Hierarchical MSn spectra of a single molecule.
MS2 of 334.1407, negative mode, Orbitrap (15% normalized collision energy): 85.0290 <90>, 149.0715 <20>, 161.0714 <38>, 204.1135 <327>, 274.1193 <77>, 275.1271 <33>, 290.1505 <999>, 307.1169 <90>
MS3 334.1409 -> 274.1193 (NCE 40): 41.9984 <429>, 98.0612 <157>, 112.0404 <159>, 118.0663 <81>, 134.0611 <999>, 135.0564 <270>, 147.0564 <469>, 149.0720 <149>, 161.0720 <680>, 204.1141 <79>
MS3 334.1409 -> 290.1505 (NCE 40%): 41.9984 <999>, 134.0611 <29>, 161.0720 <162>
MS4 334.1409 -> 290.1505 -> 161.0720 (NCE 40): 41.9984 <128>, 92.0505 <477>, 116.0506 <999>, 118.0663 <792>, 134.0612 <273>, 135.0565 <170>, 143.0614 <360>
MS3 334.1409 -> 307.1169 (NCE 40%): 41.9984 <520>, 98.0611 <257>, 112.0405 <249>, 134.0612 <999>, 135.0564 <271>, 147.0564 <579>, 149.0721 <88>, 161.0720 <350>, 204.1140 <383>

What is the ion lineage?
C16H20N3O5- -(C2H4O2)-> C14H16N3O3-
C16H20N3O5- -(CO2)-> C15H20N3O3- -(C6H11NO2)-> C9H9N2O-
C16H20N3O5- -(C2H3)-> C14H17N3O5-
How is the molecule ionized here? [M-H]-
Formula: C16H21N3O5
Give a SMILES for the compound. COC(C)(C(=O)O)C(=O)N1CCN(c2ccc(C(N)=O)cc2)CC1
